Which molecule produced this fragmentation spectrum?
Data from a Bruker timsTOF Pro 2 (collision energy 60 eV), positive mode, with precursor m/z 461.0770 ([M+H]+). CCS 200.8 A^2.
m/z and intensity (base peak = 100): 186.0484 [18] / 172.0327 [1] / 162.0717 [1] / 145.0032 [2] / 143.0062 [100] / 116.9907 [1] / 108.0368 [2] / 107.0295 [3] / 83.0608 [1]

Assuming [M+H]+, what neutral mass results? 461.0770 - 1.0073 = 460.0697 Da.
We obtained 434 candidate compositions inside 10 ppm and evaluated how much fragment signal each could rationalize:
C18H14FN6O6P +0.2 ppm, 100%
C15H10ClF5N10 -0.3 ppm, 100%
C19H13F5N2O6 +0.8 ppm, 100%
C19H22ClFN2O4S2 +0.8 ppm, 100%
Product-ion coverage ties C19H22ClFN2O4S2 with C15H10ClF5N10; formula assigned as C19H22ClFN2O4S2 (+0.8 ppm, RDBE 9).
Formulas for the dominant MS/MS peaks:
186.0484 C9H10ClFN+, loss of C10H13NO4S2
143.0062 C7H5ClF+, loss of C12H18N2O4S2
107.0295 C7H4F+, loss of C12H19ClN2O4S2
Hit: 1-[(2-chloro-6-fluorophenyl)methyl]-4-(5-methanesulfonyl-2-methylbenzenesulfonyl)piperazine, C19H22ClFN2O4S2, Cc1ccc(S(C)(=O)=O)cc1S(=O)(=O)N1CCN(Cc2c(F)cccc2Cl)CC1
